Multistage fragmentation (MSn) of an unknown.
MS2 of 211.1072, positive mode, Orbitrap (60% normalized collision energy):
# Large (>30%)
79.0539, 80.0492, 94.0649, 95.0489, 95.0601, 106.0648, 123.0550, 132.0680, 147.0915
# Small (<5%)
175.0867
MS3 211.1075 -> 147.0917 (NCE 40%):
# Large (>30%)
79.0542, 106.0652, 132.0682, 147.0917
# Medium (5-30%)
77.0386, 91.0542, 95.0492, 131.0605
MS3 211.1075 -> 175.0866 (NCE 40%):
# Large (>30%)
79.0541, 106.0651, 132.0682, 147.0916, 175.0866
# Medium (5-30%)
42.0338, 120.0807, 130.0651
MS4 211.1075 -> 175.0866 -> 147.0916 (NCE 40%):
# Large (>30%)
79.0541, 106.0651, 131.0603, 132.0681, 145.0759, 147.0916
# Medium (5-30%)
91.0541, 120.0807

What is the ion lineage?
C10H15N2O3+ -(CH4O3)-> C9H11N2+
C10H15N2O3+ -(H4O2)-> C10H11N2O+ -(CO)-> C9H11N2+
1. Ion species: [M+H]+
2. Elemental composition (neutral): C10H14N2O3
3. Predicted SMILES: c1c(C(=O)O)c(C2CCOCC2)nn1C
